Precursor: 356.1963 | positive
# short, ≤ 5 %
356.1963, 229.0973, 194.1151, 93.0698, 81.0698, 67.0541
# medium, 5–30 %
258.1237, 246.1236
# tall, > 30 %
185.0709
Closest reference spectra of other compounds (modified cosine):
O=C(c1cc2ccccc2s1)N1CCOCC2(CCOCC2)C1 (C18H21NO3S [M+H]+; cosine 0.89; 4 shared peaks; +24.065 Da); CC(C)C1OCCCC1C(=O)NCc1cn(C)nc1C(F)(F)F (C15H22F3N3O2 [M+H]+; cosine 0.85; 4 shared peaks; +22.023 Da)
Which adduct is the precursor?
[M+H]+
Formulas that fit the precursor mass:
C14H26N7O2P (+1.3 ppm), C20H25N3O3 (-1.6 ppm), C17H26FN3O4 (-4.8 ppm); 21 CHNOPSFCl formulas within 5 ppm
Determine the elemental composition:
C20H25N3O3
Annotated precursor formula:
C20H26N3O3+
Annotated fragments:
258.1237 C14H16N3O2+; 246.1236 C13H16N3O2+; 229.0973 C13H13N2O2+; 185.0709 C11H9N2O+
Connectivity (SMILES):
c1(C(=O)N2CCOC3(CCOCC3)CC2)ccc(-n2cccn2)c(C)c1
Instrument:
Orbitrap ID-X
CE:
NCE 30%
